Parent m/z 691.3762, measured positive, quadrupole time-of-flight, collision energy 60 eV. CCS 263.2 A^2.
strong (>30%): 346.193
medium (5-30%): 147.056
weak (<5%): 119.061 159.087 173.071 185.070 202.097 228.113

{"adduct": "[2M+H]+", "formula": "C22H23N3O", "fragments": "346.193 C22H24N3O+; 228.113 C13H14N3O+; 202.097 C11H12N3O+; 185.070 C11H9N2O+; 147.056 C8H7N2O+; 119.061 C7H7N2+", "smiles": "Cc1ccccc1C1CC(N(C(=O)c2cnc3cc[nH]c3c2)C2CC2)C1"}
